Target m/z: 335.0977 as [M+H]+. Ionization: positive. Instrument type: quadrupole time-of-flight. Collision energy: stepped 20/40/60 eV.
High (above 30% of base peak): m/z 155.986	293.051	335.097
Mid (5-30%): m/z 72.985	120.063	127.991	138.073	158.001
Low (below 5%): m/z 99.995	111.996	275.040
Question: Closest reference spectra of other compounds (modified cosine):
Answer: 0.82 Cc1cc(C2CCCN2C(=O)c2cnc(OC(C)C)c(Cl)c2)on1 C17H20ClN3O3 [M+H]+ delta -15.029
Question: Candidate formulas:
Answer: C23H11FN2 (-0.6 ppm), C9H23ClN4O3S2 (+1.2 ppm), C14H17ClF2N2O3 (+2.5 ppm), C19H20Cl2O (+3.9 ppm), C12H19N2O7P (-7.7 ppm); 90 CHNOPSFCl formulas within 10 ppm
Question: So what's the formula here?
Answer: C14H17ClF2N2O3
Question: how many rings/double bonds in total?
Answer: 6
Question: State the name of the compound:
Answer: 1-[5-chloro-6-(propan-2-yloxy)pyridine-3-carbonyl]-3-(difluoromethyl)pyrrolidin-3-ol
Question: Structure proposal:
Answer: CC(C)Oc1ncc(C(=O)N2CCC(O)(C(F)F)C2)cc1Cl
